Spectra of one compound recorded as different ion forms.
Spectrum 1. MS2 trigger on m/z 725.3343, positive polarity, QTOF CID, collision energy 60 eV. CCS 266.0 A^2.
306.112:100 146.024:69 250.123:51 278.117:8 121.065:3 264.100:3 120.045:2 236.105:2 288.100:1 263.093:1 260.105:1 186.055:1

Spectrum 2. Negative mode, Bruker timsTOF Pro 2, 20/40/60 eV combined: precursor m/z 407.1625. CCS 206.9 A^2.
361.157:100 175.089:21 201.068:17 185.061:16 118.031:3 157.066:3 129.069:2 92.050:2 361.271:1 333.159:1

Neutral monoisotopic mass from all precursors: 362.1635 from 725.3343 as [2M+H]+; 362.1643 from 407.1625 as [M+HCOO]-.
1. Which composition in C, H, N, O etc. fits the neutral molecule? C22H22N2O3
2. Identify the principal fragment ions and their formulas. from the [M+HCOO]- precursor, 361.157 C22H21N2O3-; 201.068 C11H9N2O2-; 185.061 C12H9O2-; 175.089 C10H11N2O-; 118.031 C7H4NO-
3. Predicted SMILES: Cc1ccc2c(CC(=O)Nc3cccc(C(=O)NC4CC4)c3)coc2c1C
